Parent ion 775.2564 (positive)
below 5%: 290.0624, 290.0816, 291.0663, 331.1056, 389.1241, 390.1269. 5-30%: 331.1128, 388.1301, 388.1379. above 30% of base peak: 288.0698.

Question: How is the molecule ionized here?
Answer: [2M+H]+
Question: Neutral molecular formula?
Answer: C19H21N3O4S
Question: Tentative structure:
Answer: Cc1ccc(C)c(S(=O)(=O)Nc2ccc(C(=O)N3CCNC(=O)C3)cc2)c1
Question: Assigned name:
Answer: 2,5-dimethyl-N-[4-(3-oxopiperazine-1-carbonyl)phenyl]benzene-1-sulfonamide
Question: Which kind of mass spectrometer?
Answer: Bruker timsTOF Pro 2
Question: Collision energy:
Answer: 60 eV
Question: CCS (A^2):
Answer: 274.8
